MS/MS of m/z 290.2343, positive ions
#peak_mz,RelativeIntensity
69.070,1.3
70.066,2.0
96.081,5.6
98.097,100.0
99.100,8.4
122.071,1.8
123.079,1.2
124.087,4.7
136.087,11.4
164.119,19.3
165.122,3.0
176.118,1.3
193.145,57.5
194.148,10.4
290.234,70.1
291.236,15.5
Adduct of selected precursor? [M+H]+. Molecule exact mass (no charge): 289.2266. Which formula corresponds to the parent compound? C16H27N5. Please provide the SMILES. C1CC(c2nnc3n2CCC3)CN(CC2CCNCC2)C1. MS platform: Bruker timsTOF Pro 2. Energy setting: stepped 20/40/60 eV. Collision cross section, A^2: 167.9.
